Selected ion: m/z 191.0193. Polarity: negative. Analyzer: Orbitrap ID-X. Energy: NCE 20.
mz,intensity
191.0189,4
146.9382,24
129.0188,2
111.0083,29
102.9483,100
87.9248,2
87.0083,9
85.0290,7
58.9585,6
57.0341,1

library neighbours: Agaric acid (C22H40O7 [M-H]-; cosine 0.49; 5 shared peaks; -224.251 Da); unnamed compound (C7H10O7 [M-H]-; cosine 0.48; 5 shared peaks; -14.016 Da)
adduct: [M-H]-
candidate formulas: C6H8O7 (-2.2 ppm), C5H3F3N4O (+3.5 ppm), C7H9FO3S (+4.9 ppm); 4 CHNOPSFCl formulas within 5 ppm
formula: C6H8O7
